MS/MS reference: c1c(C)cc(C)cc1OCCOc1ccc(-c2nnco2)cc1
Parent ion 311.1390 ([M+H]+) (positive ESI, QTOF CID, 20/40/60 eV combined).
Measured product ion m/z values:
High, above 30% of base peak:
105.071,121.029,149.097,311.139
Mid, 5-30%:
91.055,134.061,163.051,189.066
